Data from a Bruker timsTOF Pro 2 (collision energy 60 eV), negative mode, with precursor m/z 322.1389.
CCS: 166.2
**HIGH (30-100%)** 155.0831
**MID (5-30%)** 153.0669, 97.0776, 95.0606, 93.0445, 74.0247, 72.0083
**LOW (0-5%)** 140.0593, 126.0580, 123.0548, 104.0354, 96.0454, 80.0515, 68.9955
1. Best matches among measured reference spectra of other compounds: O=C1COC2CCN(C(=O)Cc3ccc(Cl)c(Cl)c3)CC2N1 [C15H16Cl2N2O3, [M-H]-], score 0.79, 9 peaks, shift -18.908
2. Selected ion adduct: [M-H]-
3. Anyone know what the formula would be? C13H20F3N3O3
4. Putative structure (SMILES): CC(C)C(NC(=O)N1CCC2OCC(=O)NC2C1)C(F)(F)F
